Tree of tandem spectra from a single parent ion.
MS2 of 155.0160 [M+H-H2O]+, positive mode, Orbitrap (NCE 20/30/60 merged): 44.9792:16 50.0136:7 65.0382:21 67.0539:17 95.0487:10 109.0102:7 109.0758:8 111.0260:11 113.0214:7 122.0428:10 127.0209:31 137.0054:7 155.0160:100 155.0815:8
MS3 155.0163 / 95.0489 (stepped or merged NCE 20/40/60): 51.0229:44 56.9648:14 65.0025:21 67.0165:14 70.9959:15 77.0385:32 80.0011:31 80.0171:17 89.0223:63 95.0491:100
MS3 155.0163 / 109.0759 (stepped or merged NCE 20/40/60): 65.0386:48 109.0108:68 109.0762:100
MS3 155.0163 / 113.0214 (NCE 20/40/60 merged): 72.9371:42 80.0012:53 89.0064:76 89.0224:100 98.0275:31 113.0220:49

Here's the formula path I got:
C7H7O2S+, minus COS gives C6H7O+
Assigned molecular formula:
C7H8O3S
What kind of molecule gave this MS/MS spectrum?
Thiophene carboxylic acids and derivatives
Proposed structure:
COCc1ccc(C(=O)O)s1
